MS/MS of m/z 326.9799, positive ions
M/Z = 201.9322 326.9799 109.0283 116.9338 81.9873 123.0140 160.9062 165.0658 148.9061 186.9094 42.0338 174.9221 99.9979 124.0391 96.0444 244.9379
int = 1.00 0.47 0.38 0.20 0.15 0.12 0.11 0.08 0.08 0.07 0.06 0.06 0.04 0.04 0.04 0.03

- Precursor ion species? [M+H]+
- What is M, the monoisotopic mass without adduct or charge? 325.9725
- Which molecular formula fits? C12H11BrN2O2S
- Fragment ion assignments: 201.9322 C6H5BrNS+; 186.9094 C5H2BrNS+; 165.0658 C8H9N2O2+; 160.9062 C4H2BrS+; 123.0140 C6H5NS+; 109.0283 C6H5O2+; 81.9873 C4H2S+; 42.0338 C2H4N+
- Compound: N'-[1-(5-bromo-2-thienyl)ethylidene]-2-methyl-3-furohydrazide
- Give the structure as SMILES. CC(=NNC(=O)c1ccoc1C)c1ccc(Br)s1
- Which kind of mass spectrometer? Orbitrap ID-X
- Energy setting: stepped or merged NCE 20/30/60
